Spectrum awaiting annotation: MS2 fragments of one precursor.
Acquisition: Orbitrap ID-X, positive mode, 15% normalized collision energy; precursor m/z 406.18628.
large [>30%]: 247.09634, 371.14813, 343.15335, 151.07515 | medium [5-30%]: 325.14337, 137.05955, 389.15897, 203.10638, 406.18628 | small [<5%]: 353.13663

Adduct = [M+NH4]+
Formula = C21H24O7
Name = Trachelogenin
Smiles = COc1cc(CC2(O)C(=O)OCC2Cc2ccc(OC)c(OC)c2)ccc1O
Reported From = Ipomoea cairica, Trachelospermum axillare, Trachelospermum asiaticum, Saussurea salicifolia, among others
